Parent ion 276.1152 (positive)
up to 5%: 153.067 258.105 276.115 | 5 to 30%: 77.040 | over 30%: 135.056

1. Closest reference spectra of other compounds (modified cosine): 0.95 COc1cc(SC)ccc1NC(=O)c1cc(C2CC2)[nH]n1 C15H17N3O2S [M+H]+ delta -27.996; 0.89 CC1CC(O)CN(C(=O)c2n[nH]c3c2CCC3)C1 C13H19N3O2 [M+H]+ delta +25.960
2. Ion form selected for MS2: [M+H]+
3. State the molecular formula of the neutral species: C14H14FN3O2
4. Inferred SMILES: COc1ccc(NC(=O)c2cc(C3CC3)[nH]n2)cc1F
5. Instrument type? Bruker timsTOF Pro 2
6. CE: 20/40/60 eV combined
7. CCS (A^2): 165.5
